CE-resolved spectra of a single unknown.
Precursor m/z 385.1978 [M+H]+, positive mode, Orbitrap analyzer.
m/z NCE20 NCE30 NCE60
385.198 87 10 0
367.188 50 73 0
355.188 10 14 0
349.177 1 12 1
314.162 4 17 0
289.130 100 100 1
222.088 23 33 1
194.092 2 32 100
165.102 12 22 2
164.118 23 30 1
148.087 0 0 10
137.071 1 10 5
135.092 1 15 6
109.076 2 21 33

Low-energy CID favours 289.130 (C14H17N4O3+), whereas high-energy CID favours 194.092 (C9H12N3O2+).
Question: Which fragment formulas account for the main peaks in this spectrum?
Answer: 367.188 C19H23N6O2+; 355.188 C18H23N6O2+; 349.177 C19H21N6O+; 314.162 C16H20N5O2+; 289.130 C14H17N4O3+; 194.092 C9H12N3O2+; 165.102 C9H13N2O+; 164.118 C9H14N3+
Question: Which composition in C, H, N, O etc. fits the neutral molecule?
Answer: C19H24N6O3
Question: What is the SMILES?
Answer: c1cc(N2CCNC(=O)C2)cc(C(=O)NC2CCOC2c2cnn(C)c2C)n1
